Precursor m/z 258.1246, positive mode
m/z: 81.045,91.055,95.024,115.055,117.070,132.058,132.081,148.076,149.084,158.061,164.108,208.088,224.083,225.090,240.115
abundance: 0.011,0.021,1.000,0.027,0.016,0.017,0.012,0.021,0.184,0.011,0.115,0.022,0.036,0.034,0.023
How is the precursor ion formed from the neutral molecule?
[M+H]+
Formula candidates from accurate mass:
C9H18F3N3S (-0.1 ppm), C14H15N3O2 (+3.5 ppm), C6H20ClN7S (-6.3 ppm), C9H21FNO4P (-7.4 ppm); 17 CHNOPSFCl formulas within 10 ppm
Neutral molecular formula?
C14H15N3O2
Assign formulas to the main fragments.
225.090 C13H11N3O+, 224.083 C13H10N3O+, 164.108 C10H14NO+, 149.084 C9H11NO+, 95.024 C4H3N2O+
Output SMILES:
c1cc2c(c(NC(=O)c3cc[nH]n3)c1OC)CCC2
Instrument:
Bruker timsTOF Pro 2
Energy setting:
40 eV
